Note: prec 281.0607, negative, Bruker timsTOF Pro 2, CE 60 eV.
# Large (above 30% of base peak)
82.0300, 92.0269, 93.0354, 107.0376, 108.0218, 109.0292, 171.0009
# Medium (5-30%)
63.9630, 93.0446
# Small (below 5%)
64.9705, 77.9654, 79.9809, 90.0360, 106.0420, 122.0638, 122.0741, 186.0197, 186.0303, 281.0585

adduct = [M-H]-
formula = C12H14N2O4S
groups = methoxy; sulfonamide; benzene ring
name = 3-methoxy-N-[(4-methyl-1,3-oxazol-5-yl)methyl]benzene-1-sulfonamide
smiles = COc1cccc(S(=O)(=O)NCc2ocnc2C)c1
